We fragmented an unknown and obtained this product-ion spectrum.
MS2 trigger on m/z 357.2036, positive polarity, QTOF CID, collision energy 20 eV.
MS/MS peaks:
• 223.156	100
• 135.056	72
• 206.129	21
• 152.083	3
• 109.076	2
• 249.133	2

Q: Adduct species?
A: [M+H]+
Q: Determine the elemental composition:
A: C18H24N6O2
Q: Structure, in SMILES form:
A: CCn1ccnc(N2CCC(NC(=O)Nc3ccnc(C)c3)CC2)c1=O
